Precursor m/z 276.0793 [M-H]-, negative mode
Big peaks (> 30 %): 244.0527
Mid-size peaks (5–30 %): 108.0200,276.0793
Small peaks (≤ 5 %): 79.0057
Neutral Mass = 277.0863
Formula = C13H12FN3O3
Neutral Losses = CH4O (methanol) to 244.0527
Rdbe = 9
Smiles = COC(=O)c1n[nH]cc1NC(=O)Cc1cccc(F)c1
Instrument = Bruker timsTOF Pro 2
Collision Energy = stepped 20/40/60 eV
Ccs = 164.2
